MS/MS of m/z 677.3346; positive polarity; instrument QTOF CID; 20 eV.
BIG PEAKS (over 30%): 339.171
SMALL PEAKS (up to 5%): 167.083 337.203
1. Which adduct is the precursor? [2M+H]+
2. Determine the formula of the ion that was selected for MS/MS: C40H45N4O6+
3. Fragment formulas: 339.171 C20H23N2O3+
4. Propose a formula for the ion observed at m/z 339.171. C20H23N2O3+
5. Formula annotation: C20H22N2O3
6. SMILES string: COc1ccc(C(N)=O)cc1NC(=O)CC1CCCc2ccccc21
